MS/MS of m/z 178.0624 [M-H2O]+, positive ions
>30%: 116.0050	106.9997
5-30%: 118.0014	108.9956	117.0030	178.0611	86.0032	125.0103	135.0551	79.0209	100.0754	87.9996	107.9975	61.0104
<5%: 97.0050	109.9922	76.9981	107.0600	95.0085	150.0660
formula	C10H12O4
instrument	Orbitrap ID-X
collision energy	30% (normalized)
